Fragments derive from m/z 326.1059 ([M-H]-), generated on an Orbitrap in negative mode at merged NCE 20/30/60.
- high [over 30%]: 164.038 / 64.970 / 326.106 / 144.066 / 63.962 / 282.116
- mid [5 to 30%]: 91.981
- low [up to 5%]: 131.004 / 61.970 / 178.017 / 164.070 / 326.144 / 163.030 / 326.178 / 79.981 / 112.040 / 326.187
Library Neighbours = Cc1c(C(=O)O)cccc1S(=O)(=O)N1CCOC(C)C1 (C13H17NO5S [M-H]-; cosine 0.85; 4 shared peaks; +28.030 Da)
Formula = C15H21NO5S
Fragments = 282.116 C14H20NO3S-, 164.038 C5H10NO3S-, 144.066 C6H10NO3-, 131.004 C4H5NO2S-, 91.981 CH2NO2S-, 64.970 HO2S-, 63.962 O2S-
Smiles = COC1(C(=O)O)CCN(S(=O)(=O)Cc2c(C)cccc2C)C1
